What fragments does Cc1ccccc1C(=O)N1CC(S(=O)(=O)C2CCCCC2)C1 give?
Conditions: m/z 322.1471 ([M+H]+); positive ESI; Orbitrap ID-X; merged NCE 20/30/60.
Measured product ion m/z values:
91.054:30 109.064:11 119.049:100 130.065:4 143.073:10 158.060:12 186.055:19 214.087:6 215.094:4 294.113:3 322.145:13
